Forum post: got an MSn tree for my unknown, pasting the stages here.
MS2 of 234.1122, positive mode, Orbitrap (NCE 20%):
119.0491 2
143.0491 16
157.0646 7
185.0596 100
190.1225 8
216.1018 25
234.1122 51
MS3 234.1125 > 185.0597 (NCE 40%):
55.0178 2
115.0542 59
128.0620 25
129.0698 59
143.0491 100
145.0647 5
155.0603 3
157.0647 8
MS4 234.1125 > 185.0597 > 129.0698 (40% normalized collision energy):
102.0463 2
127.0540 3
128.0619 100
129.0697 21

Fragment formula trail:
C13H16NO3+ -(CH7NO)-> C12H9O2+ -(C2O2)-> C10H9+
Adduct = [M+H]+
Formula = C13H15NO3
Class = Piperidines
Smiles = CN1C(=O)CCC(C(=O)O)C1c1ccccc1
